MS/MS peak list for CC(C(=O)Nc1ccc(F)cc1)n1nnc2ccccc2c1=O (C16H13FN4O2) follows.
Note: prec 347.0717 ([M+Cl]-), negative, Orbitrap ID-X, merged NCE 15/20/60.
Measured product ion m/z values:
strong (>30%): 311.093 [C16H12FN4O2-] 131.038 44.998
